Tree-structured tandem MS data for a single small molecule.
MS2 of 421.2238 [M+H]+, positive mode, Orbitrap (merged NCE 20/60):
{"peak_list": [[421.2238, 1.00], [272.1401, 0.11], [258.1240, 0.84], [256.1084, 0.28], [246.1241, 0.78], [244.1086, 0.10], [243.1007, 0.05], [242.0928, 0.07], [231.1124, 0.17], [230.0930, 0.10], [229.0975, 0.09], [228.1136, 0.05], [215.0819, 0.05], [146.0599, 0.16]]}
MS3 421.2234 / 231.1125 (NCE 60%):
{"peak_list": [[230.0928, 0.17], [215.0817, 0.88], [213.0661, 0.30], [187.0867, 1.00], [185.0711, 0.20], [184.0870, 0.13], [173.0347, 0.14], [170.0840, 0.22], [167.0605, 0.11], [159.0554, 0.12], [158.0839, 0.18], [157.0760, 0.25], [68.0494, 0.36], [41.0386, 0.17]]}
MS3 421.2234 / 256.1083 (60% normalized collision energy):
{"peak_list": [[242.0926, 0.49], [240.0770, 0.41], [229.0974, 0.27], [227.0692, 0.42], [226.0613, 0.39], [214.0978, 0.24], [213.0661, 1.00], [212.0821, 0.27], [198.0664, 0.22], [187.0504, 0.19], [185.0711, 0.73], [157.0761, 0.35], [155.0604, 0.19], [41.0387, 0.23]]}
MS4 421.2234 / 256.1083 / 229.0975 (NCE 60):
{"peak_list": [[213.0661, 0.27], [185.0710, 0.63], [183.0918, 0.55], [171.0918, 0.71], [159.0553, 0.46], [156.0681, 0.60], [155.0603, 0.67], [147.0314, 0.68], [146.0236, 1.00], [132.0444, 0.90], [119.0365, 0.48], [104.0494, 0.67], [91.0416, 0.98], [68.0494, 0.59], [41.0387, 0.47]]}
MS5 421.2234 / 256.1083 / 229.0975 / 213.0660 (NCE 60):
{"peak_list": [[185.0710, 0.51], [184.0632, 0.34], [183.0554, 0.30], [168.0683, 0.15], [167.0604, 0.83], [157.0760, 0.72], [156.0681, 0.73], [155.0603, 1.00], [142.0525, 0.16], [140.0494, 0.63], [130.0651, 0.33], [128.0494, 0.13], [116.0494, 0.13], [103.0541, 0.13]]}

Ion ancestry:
C24H29N4O3+, minus C11H14N2O gives C13H15N2O2+
C24H29N4O3+, minus C10H15NO gives C14H14N3O2+, minus CHN gives C13H13N2O2+, minus CH4 gives C12H9N2O2+
- Formula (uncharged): C24H28N4O3
- Any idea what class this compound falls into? Diazinanes / Piperazines
- Which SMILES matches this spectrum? COc1cc2nc(C3CC3)nc(N3CCN(c4ccccc4OC)CC3)c2cc1OC
